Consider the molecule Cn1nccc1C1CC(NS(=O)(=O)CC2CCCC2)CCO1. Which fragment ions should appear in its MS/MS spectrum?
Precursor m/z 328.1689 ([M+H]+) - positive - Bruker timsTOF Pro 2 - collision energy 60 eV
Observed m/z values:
mz[80.0501]=6 C5H6N+|mz[81.0453]=6 C4H5N2+|mz[83.0494]=9 C5H7O+|mz[83.0607]=15 C4H7N2+|mz[95.0607]=20 C5H7N2+|mz[96.0677]=10 C5H8N2+|mz[109.0765]=100 C6H9N2+|mz[111.0557]=12 C5H7N2O+|mz[121.0762]=11 C7H9N2+|mz[124.0877]=13 C6H10N3+|mz[125.0715]=37 C6H9N2O+
